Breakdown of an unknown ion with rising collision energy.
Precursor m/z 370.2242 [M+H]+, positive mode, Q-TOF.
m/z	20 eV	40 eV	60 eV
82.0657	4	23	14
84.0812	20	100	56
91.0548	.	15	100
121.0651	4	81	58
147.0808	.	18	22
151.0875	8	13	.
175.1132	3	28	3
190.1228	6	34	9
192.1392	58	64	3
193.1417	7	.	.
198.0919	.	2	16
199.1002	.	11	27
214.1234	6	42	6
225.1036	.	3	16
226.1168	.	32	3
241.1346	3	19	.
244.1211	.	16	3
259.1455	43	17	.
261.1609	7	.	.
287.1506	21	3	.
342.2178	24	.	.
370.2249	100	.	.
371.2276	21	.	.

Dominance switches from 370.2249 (C20H28N5O2+) to 91.0548 (C7H7+) across the collision energy range.
Fragment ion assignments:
287.1506 C15H19N4O2+; 199.1002 C11H11N4+; 198.0919 C13H12NO+; 192.1392 C12H18NO+; 190.1228 C12H16NO+; 175.1132 C12H15O+; 147.0808 C10H11O+; 121.0651 C8H9O+
Molecular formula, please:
C20H27N5O2
What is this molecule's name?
4-(4-{2-[(2-methoxyphenyl)methyl]pyrrolidine-1-carbonyl}-1H-1,2,3-triazol-1-yl)piperidine
Canonical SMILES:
c1(CC2CCCN2C(=O)c2cn(C3CCNCC3)nn2)ccccc1OC
